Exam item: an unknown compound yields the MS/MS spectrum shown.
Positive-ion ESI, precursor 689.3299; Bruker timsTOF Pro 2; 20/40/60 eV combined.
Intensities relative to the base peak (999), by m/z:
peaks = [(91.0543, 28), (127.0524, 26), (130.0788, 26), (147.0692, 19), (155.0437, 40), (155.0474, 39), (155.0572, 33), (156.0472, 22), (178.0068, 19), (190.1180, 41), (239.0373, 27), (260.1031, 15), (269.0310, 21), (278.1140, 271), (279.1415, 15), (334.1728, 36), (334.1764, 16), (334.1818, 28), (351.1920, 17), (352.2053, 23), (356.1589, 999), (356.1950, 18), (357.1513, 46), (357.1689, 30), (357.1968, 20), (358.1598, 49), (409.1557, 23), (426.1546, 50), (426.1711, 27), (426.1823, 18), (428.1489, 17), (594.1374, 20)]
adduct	[2M+Na]+
formula	C17H23N3O4
smiles	CC(C)(C)OCc1cccc(NC(=O)CN2CCC(=O)NC2=O)c1
name	N-{3-[(tert-butoxy)methyl]phenyl}-2-(2,4-dioxo-1,3-diazinan-1-yl)acetamide
